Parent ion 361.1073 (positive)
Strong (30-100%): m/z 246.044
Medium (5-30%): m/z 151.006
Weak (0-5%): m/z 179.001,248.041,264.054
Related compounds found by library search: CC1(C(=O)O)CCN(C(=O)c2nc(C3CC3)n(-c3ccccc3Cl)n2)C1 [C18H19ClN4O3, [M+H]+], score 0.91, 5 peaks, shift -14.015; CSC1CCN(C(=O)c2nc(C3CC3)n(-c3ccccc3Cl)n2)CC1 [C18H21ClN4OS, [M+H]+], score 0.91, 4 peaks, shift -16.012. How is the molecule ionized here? [M+H]+. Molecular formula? C17H17ClN4O3. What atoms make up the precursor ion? C17H18ClN4O3+. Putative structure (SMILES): OC(=O)C1CCCN1C(=O)c1nc(C2CC2)n(-c2ccccc2Cl)n1. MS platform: Bruker timsTOF Pro 2. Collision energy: 40 eV.
